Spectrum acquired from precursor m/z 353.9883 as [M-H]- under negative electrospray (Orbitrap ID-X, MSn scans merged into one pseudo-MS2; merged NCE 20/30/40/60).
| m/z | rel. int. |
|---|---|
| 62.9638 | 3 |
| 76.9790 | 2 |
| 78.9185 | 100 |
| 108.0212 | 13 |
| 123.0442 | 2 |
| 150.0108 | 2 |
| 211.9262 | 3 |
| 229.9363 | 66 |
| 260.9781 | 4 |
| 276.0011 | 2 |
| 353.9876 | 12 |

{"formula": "C14H15BrNO3P", "diagnostic_ions": "78.9185 = bromide", "groups": "methoxy, aniline nitrogen, benzene ring, aryl bromide", "smiles": "c1ccc(Br)cc1NP(C)(=O)Oc1ccc(OC)cc1", "name": "4-methoxyphenyl N-(3-bromophenyl)-P-methylphosphonamidoate"}
